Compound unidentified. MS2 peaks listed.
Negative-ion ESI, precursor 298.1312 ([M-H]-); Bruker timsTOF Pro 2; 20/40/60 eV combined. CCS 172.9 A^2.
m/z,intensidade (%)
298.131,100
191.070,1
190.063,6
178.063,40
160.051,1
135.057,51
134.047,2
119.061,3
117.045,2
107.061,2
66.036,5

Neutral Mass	299.1382
Precursor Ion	C15H16N5O2-
Fragments	190.063 C9H8N3O2-; 178.063 C8H8N3O2-; 135.057 C7H7N2O-
Formula	C15H17N5O2
Rdbe	10
Groups	amide; pyrrolidine; imidazole; pyrimidine
Smiles	O=C(c1cc(=O)[nH]c(C2CC2)n1)N1CCCC1c1ncc[nH]1
Name	2-cyclopropyl-6-[2-(1H-imidazol-2-yl)pyrrolidine-1-carbonyl]-3,4-dihydropyrimidin-4-one
